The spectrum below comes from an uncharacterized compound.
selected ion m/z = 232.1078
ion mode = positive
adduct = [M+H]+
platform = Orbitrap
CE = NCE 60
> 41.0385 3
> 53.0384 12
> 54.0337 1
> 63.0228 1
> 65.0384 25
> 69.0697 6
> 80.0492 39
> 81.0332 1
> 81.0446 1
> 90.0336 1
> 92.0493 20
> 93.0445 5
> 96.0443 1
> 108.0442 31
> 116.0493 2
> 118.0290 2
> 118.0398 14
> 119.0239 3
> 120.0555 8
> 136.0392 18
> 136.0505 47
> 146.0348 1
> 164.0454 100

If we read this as [M+H]+, the neutral should be 232.1078 - 1.0073 = 231.1005 Da.
Note: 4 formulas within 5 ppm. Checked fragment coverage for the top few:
C12H13N3O2 -1.1 ppm, 100%
C9H17ClF3N +1.6 ppm, 0%
C7H14ClN7 +2.6 ppm, 34%
C7H13F4N3O +4.5 ppm, 3%
Record: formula C12H13N3O2; mass accuracy -1.1 ppm; RDBE 8; chosen by fragment support.
The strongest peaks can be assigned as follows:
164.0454 C7H6N3O2+, loss of C5H8
136.0505 C6H6N3O+, loss of C6H8O
120.0555 C6H6N3+, loss of C6H8O2
118.0398 C6H4N3+, loss of C6H10O2
69.0697 C5H9+, loss of C7H5N3O2
53.0384 C4H5+, loss of C8H9N3O2
41.0385 C3H5+, loss of C9H9N3O2
The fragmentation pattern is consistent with c1nc2c(cnn2C2CCCC2)cc1C(=O)O, formula C12H13N3O2.
